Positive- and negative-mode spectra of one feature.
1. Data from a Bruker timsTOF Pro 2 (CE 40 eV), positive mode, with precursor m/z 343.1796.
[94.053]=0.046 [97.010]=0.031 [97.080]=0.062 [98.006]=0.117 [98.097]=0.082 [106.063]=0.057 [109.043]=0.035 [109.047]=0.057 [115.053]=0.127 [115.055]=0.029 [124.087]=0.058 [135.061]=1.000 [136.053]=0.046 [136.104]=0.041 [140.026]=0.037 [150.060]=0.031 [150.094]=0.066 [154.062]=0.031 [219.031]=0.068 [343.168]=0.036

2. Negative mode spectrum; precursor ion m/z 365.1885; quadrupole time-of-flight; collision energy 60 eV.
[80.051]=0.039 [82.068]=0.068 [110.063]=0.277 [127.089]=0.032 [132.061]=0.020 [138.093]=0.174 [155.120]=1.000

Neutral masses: 320.1904 from 343.1796 as [M+Na]+, 320.1903 from 365.1885 as [M+HCOO]-.
FORMULA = C18H25FN2O2
FRAGMENTS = from the [M+Na]+ precursor, 154.062 C9H9NNa+; 135.061 C9H8F+; 106.063 C5H9NNa+; 98.097 C6H12N+; 94.053 C5H6N2+
NAME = N-ethyl-1-[3-(4-fluorophenyl)butanamido]cyclopentane-1-carboxamide
SMILES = CCNC(=O)C1(NC(=O)CC(C)c2ccc(F)cc2)CCCC1
